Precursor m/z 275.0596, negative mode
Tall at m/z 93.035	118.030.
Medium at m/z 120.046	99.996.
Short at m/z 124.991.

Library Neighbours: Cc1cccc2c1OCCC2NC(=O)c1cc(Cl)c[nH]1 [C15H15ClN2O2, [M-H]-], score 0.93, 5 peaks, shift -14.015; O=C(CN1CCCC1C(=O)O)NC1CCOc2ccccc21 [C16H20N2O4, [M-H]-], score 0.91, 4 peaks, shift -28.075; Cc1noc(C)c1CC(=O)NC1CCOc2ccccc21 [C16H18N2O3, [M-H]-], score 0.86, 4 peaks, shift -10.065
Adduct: [M-H]-
Formula: C14H13ClN2O2
Fragments: 120.046 C7H6NO-, 118.030 C7H4NO-, 99.996 C4H3ClN-, 93.035 C6H5O-
Name: 4-chloro-N-(3,4-dihydro-2H-1-benzopyran-4-yl)-1H-pyrrole-2-carboxamide
Smiles: O=C(NC1CCOc2ccccc21)c1cc(Cl)c[nH]1
Instrument: Bruker timsTOF Pro 2
Collision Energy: 60 eV
Ccs: 166.4
